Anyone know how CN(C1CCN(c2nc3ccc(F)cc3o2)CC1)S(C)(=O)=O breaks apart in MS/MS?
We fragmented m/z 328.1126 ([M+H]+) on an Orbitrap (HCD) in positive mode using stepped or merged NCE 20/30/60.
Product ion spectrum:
55.054/30 = C4H7+|67.054/38 = C5H7+|
70.065/42 = C4H8N+|151.043/34|
165.046/852 = C8H6FN2O+|191.062/225 = C10H8FN2O+|
219.093/1000 = C12H12FN2O+|328.113/905 = C14H19FN3O3S+
